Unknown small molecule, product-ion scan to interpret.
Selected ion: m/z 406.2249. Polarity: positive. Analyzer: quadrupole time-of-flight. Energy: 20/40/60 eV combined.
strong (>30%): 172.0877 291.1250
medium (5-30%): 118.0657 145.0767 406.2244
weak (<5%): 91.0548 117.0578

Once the [M+H]+ adduct is accounted for, M = 406.2249 - 1.0073 = 405.2176 Da.
The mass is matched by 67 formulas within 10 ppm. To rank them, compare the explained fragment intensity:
C23H27N5O2 +2.8 ppm, 100%
C14H29FN9O2P +2.6 ppm, 76%
C23H35NOS2 +4.0 ppm, 70%
C15H31N7O4S +4.4 ppm, 70%
C15H28F5N5O2 +3.2 ppm, 56%
Going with C23H27N5O2 here - most fragments fit it, +2.8 ppm off, RDBE 13.
Fragment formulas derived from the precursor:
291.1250 C17H15N4O+, loss of C6H13NO
172.0877 C10H10N3+, loss of C13H18N2O2
145.0767 C9H9N2+, loss of C14H19N3O2
118.0657 C8H8N+, loss of C15H20N4O2
91.0548 C7H7+, loss of C16H21N5O2; benzyl/tropylium
Pieces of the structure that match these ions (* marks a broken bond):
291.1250 *C(=O)c1ccc(NCc2ccc(-n3cncn3)c(C)c2)cc1
172.0877 *Cc1ccc(-n2cncn2)c(C)c1
118.0657 *NCc1ccc(*)c(C)c1
91.0548 *c1ccc(*)c(C)c1
The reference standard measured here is 4-(2,6-dimethylmorpholine-4-carbonyl)-N-{[3-methyl-4-(1H-1,2,4-triazol-1-yl)phenyl]methyl}aniline, C23H27N5O2, c1cc(CNc2ccc(C(=O)N3CC(C)OC(C)C3)cc2)cc(C)c1-n1cncn1.
